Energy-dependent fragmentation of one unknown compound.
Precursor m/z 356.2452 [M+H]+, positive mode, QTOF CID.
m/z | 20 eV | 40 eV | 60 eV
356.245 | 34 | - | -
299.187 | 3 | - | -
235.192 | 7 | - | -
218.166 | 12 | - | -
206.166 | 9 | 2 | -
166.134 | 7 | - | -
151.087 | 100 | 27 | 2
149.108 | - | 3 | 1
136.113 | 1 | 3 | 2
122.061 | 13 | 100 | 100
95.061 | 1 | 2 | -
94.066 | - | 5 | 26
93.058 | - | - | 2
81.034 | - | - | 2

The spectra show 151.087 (C8H11N2O+) as the strongest signal at low energy, with 122.061 (C7H8NO+) taking its place at high energy.
1. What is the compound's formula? C20H29N5O
2. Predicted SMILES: Cc1ccc(O)c(CNCC2CCCN(C3CC3)C2c2ccnn2C)n1
